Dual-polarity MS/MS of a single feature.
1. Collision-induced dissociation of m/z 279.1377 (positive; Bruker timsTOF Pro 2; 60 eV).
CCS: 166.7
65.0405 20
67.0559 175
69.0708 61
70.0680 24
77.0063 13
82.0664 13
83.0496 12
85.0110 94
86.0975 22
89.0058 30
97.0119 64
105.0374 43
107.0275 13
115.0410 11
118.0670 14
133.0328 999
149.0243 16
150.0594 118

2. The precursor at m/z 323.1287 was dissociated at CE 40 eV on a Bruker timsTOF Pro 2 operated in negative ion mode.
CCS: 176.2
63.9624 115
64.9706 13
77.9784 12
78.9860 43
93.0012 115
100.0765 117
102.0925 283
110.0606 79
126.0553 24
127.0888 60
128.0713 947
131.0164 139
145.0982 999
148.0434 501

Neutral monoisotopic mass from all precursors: 278.1304 from 279.1377 as [M+H]+, 278.1305 from 323.1287 as [M+HCOO]-.
Top-ranked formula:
C11H22N2O4S
Fragment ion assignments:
from the [M+H]+ precursor, 150.0594 C5H12NO2S+; 133.0328 C5H9O2S+; 85.0110 C4H5S+; 69.0708 C5H9+; 67.0559 C5H7+
Compound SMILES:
CC(C)C(CO)NC(=O)NC1CCCS(=O)(=O)C1
